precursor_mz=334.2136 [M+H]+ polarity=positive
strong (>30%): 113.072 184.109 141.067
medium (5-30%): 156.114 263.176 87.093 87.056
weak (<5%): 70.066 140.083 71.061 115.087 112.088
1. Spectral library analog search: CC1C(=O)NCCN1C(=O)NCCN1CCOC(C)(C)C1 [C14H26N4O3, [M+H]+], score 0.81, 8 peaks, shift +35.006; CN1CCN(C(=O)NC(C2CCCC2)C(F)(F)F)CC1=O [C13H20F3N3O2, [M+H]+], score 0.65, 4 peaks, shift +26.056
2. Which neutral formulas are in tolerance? C18H27N3O3 (+3.2 ppm), C13H27F4N3O2 (+7.2 ppm), C15H29ClFN5 (-9.7 ppm); 18 CHNOPSFCl formulas within 10 ppm
3. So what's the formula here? C18H27N3O3
4. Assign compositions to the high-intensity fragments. 263.176 C15H23N2O2+, 184.109 C8H14N3O2+, 156.114 C7H14N3O+, 141.067 C6H9N2O2+, 113.072 C5H9N2O+, 87.093 C4H11N2+, 87.056 C3H7N2O+, 70.066 C4H8N+
5. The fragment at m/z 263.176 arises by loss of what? C3H5NO
6. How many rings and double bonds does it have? 7
7. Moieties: lactam, urea, benzene ring, piperazine
8. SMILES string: CC(C)(C)c1cccc(OCCNC(=O)N2CCNC(=O)C2C)c1
9. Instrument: Bruker timsTOF Pro 2
10. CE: 40 eV
11. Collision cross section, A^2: 193.0
